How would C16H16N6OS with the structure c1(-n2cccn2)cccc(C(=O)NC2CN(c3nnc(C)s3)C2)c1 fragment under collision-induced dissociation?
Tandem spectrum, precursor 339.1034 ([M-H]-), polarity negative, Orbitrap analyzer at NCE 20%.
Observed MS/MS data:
339.1031 100 C16H15N6OS-
212.0823 14 C12H10N3O-
99.0016 13 C3H3N2S-
57.9751 9
114.0125 8 C3H4N3S-
186.0664 5 C10H8N3O-
140.0282 4 C5H6N3S-
203.0277 2
